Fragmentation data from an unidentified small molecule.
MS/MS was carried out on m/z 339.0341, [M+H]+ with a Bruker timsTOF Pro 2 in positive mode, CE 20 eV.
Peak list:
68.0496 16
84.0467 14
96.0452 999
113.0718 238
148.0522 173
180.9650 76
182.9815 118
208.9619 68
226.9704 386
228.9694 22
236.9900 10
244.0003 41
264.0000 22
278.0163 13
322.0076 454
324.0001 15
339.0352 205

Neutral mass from [M+H]+: 339.0341 - 1.0073 = 338.0268 Da.
Allowing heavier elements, C14H15BrN2O3 fits at +0.6 ppm (RDBE 8).
Product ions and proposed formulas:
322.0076 C14H13BrNO3+, loss of ammonia (H3N)
226.9704 C9H8BrO2+, loss of C5H8N2O
148.0522 C9H8O2+, loss of C5H8BrN2O
113.0718 C5H9N2O+, loss of C9H7BrO2
96.0452 C5H6NO+, loss of C9H10BrNO2
Correct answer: Cc1nocc1CNC(C)(C(=O)O)c1cccc(Br)c1 with formula C14H15BrN2O3
